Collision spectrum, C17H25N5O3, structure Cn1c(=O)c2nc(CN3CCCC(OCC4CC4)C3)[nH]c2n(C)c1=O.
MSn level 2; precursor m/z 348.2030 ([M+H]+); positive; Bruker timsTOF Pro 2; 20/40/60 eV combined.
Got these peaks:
high [above 30% of base peak] at m/z 84.0810; 98.0969; 136.0509; 156.1389; 168.1389; 193.0727; 247.1198; 348.2041.
mid [5-30%] at m/z 102.0916; 108.0561; 114.0918; 294.1566.
